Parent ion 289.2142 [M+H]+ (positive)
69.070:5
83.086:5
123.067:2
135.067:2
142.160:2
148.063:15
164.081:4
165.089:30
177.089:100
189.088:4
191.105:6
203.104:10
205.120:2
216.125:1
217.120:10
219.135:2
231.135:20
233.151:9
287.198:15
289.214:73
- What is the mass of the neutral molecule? 288.2062
- Possible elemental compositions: C17H27F3 (+1.5 ppm), C15H24N6 (+2.4 ppm), C19H28O2 (-7.0 ppm); 7 CHNOPSFCl formulas within 10 ppm
- What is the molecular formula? C15H24N6
- Main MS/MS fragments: 231.135 C11H15N6+, 203.104 C9H11N6+, 177.089 C7H9N6+, 165.089 C6H9N6+, 148.063 C6H6N5+
- Which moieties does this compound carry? piperidine, pyrazole, pyrimidine
- Structural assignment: c12nc(N3CCCC(C(C)(C)C)C3)nc(N)c1cnn2C
- Assigned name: 6-(3-tert-butylpiperidin-1-yl)-1-methyl-1H-pyrazolo[3,4-d]pyrimidin-4-amine
- Instrument: Bruker timsTOF Pro 2
- Energy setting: 40 eV
- Collision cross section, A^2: 173.8
